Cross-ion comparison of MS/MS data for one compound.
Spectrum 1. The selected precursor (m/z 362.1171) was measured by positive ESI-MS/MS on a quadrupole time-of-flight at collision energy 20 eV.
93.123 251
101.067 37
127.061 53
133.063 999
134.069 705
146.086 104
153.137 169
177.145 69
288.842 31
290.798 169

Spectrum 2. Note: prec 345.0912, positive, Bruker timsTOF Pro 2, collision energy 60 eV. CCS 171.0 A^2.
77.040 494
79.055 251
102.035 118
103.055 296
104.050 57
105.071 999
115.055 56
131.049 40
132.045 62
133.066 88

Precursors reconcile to 344.0833 from 362.1171 as [M+NH4]+, 344.0839 from 345.0912 as [M+H]+.
MolecularFormula:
C17H16N2O4S
Major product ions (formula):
from the [M+H]+ precursor, 105.071 C8H9+; 103.055 C8H7+; 102.035 C7H4N+; 79.055 C6H7+; 77.040 C6H5+
Identify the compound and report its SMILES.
O=S(=O)(Cc1noc2ccccc12)NC1COc2ccccc2C1
